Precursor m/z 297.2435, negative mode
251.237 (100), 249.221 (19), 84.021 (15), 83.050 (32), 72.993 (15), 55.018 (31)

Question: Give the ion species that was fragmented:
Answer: [M-H]-
Question: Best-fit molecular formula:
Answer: C18H34O3
Question: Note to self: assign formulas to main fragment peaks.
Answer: 251.237 C17H31O-, 84.021 C4H4O2-, 83.050 C5H7O-, 72.993 C2HO3-, 55.018 C3H3O-
Question: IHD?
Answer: 2
Question: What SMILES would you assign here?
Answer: C(CCCCC=CCCCCCCCC)CC(O)C(=O)O
Question: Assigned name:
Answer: 2-hydroxyoleic acid
Question: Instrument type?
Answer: Orbitrap ID-X
Question: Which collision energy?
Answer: 60% (normalized)
